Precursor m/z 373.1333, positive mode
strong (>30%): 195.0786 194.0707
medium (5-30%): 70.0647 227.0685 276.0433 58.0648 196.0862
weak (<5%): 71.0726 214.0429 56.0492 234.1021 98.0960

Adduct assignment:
[M+H]+
Which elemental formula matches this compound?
C18H20N4O3S
Note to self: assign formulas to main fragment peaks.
196.0862 C12H10N3+; 194.0707 C12H8N3+; 71.0726 C4H9N+; 70.0647 C4H8N+; 58.0648 C3H8N+
Substructure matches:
sulfonamide, benzene ring, morpholine, imidazole, pyrimidine
Tentative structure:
CC1CN(S(=O)(=O)c2cccc(-c3cn4cccnc4n3)c2)CC(C)O1
Instrument:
Orbitrap ID-X
Which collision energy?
NCE 60
